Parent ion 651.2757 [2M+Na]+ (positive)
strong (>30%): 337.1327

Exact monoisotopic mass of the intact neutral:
314.1431
Chemical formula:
C18H19FN2O2
Which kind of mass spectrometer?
Bruker timsTOF Pro 2
CE:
40 eV
Collision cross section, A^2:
252.2
